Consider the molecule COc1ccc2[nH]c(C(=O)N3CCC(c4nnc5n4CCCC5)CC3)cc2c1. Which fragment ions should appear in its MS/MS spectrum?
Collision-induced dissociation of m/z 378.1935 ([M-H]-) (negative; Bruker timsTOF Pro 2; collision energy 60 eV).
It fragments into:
130.030	4	C8H4NO-
131.038	100
144.045	11	C9H6NO-
145.053	4
157.054	2	C8H5N4-
158.024	8	C9H4NO2-
158.061	5	C10H8NO-
188.060	4
198.044	2
213.067	2	C12H9N2O2-
214.075	3
362.162	3	C20H20N5O2-
363.171	13	C20H21N5O2-
CCS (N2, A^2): 198.2
